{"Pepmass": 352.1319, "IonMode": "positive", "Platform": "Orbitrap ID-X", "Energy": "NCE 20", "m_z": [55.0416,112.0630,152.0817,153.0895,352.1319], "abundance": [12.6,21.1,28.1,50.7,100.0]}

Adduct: [M+H]+
Candidate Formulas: C17H14FN7O (+0.7 ppm), C14H23F2N3OS2 (-1.2 ppm), C19H18ClN5 (-1.3 ppm), C11H21F4N3O3S (+1.8 ppm), C16H21N3O4S (-1.9 ppm); 39 CHNOPSFCl formulas within 5 ppm
Formula: C16H21N3O4S
Groups: sulfonamide; benzene ring; pyrazole
Smiles: CCOc1ccc(S(=O)(=O)N2CCOc3c2c(C)nn3C)cc1C
